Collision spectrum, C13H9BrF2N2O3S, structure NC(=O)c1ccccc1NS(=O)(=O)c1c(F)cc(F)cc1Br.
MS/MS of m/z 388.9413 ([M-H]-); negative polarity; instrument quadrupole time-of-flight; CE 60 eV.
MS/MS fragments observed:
78.9189 <100> (Br-)
117.0468 <40>
182.0396 <14>
202.0475 <2>
210.0377 <2>
CCS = 166.0
